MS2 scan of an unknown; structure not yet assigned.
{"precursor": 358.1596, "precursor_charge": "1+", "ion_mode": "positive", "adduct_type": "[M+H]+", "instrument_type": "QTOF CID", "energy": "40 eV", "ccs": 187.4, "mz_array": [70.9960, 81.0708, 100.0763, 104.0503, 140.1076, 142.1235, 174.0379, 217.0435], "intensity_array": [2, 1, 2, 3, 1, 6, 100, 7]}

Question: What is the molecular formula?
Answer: C19H23N3O2S
Question: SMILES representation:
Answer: O1CCN(C(=O)NCc2csc(-c3ccccc3)n2)CC1(C)C1CC1
